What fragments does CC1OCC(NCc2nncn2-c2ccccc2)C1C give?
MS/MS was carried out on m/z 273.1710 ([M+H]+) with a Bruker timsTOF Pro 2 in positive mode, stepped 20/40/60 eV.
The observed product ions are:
pico 146.0719 intens. 100 [C8H8N3+]
pico 273.1721 intens. 12 [C15H21N4O+]
pico 128.1078 intens. 7 [C7H14NO+]
pico 77.0392 intens. 5 [C6H5+]
pico 97.0652 intens. 3 [C6H9O+]
pico 91.0547 intens. 3
pico 104.0501 intens. 2
